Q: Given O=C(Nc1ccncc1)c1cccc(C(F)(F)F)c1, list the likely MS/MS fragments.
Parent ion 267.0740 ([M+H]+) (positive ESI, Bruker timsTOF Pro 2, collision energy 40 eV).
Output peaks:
strong (>30%): 145.026 173.021 96.044
medium (5-30%): 172.037
weak (<5%): 95.061
